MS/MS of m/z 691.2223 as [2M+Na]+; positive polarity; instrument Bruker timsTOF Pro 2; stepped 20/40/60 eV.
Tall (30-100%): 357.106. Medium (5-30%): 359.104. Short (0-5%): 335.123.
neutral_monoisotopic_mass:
334.1163
Provide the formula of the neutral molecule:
C14H20F2N2O3S
